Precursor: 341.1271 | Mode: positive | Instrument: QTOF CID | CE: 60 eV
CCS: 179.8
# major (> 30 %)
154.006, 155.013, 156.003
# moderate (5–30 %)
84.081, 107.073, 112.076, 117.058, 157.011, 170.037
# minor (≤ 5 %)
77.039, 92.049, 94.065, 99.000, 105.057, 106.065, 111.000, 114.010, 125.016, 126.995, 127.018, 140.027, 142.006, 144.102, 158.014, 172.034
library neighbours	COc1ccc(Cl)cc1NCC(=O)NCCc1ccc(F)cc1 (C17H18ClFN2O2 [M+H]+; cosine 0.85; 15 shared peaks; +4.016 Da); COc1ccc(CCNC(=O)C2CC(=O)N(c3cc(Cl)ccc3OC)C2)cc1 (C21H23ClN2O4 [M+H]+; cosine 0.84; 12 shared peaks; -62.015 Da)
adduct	[M+H]+
formula	C16H21ClN2O4
diagnostic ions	125.016 = chlorobenzyl; 84.081 = tetrahydropyridinium (piperidine type)
smiles	c1(OC)ccc(Cl)cc1NCC(=O)N1CCC(C(=O)OC)CC1
